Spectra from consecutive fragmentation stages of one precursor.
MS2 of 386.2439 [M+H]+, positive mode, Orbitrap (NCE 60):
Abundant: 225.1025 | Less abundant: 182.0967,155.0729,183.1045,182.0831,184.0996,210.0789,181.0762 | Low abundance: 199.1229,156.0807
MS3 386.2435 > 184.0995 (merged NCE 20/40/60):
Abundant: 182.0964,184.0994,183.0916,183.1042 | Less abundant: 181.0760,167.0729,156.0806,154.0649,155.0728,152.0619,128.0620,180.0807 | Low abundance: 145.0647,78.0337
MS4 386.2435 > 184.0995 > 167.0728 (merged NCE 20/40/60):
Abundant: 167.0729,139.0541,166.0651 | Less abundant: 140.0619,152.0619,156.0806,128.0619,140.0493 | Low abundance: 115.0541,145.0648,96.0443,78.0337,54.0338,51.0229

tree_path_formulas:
C22H32N3O3+ -(C10H20NO3)-> C12H12N2+ -(H3N)-> C12H9N+
Deduce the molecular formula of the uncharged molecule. C22H31N3O3
Tentative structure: CC(NC(=O)NC(CO)CC(O)C(C)(C)C)c1ccc(-c2ccncc2)cc1
Which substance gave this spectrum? 3-(1,4-dihydroxy-5,5-dimethylhexan-2-yl)-1-{1-[4-(pyridin-4-yl)phenyl]ethyl}urea
